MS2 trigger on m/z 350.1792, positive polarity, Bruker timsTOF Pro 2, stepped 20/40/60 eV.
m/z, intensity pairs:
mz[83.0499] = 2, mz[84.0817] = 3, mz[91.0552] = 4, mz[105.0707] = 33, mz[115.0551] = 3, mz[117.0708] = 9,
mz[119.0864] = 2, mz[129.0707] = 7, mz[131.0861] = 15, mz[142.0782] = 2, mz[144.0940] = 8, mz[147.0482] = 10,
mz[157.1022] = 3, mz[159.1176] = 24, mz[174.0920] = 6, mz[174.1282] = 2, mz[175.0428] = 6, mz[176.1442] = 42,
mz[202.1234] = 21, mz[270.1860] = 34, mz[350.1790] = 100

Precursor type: [M+H]+. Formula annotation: C19H27NO3S. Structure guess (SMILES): C1CC(c2ccccc2C)CCN1C(=O)CC1(CS(C)(=O)=O)CC1.
